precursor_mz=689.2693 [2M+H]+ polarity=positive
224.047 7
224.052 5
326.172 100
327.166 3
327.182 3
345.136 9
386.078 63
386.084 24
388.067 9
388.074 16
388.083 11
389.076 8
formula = C17H20N4O2S
smiles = Cc1cc(C(=O)N2CSCC2C(=O)Nc2cccc(C)c2C)[nH]n1
instrument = Bruker timsTOF Pro 2
collision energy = 20 eV
ccs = 248.5
